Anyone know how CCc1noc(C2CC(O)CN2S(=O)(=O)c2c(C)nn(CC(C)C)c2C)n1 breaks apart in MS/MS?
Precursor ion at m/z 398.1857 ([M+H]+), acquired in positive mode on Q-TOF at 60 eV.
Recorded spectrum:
82.0661; 4
86.0602; 2
94.0659; 2
95.0613; 8
96.0694; 2
97.0766; 3
98.0970; 3
109.0768; 11
111.0555; 9
123.0667; 6
151.1239; 12
159.0228; 100
215.0854; 25
